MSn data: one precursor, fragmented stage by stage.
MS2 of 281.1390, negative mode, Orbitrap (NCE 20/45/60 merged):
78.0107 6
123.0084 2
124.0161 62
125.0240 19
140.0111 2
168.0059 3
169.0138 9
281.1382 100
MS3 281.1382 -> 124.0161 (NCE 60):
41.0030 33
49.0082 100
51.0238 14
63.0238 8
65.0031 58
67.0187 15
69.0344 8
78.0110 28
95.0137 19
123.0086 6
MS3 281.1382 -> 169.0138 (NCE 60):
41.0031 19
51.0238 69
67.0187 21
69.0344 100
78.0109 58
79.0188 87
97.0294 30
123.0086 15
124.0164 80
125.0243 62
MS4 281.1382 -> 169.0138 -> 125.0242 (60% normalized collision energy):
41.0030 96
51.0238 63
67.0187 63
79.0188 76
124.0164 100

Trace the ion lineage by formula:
C15H21O5- -(C9H17O2)-> C6H4O3-
C15H21O5- -(C8H16)-> C7H5O5- -(CO2)-> C6H5O3-
{"adduct": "[M-H]-", "formula": "C15H22O5", "smiles": "C(CCCCC)CCOC(=O)c1cc(O)c(O)c(O)c1", "name": "Octyl gallate"}
